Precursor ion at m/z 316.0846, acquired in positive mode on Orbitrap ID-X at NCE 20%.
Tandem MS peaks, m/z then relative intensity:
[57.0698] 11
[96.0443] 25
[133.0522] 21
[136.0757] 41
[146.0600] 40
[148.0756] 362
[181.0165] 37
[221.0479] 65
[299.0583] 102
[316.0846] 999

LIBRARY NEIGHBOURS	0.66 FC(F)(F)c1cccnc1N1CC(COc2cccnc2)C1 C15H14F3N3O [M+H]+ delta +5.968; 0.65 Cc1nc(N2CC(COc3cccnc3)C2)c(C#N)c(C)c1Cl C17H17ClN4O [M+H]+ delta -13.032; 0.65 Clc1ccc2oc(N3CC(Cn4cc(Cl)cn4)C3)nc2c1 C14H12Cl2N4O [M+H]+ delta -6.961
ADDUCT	[M+H]+
FORMULA	C16H14ClN3O2
PRECURSOR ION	C16H15ClN3O2+
FRAGMENTS	299.0583 C16H12ClN2O2+; 221.0479 C11H10ClN2O+; 181.0165 C8H6ClN2O+; 148.0756 C9H10NO+; 146.0600 C9H8NO+; 136.0757 C8H10NO+
SMILES	o1c(N2CC(COc3cccnc3)C2)nc2cc(Cl)ccc12
